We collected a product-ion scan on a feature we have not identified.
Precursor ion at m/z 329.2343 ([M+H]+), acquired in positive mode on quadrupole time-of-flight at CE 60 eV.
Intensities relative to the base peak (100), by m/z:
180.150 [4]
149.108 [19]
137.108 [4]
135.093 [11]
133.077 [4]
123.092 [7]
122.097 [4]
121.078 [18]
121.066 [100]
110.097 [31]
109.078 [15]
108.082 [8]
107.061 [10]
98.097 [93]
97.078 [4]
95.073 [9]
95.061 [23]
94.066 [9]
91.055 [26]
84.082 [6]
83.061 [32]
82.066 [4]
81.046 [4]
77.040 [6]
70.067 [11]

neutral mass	328.2263
precursor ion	C19H29N4O+
fragments	121.066 C8H9O+; 98.097 C6H12N+; 83.061 C4H7N2+
diagnostic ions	91.055 = benzyl/tropylium
formula	C19H28N4O
smiles	COc1cccc(CNCC2CCCN(C)C2c2cncn2C)c1
name	[(3-methoxyphenyl)methyl]({[(2R,3S)-1-methyl-2-(1-methyl-1H-imidazol-5-yl)piperidin-3-yl]methyl})amine
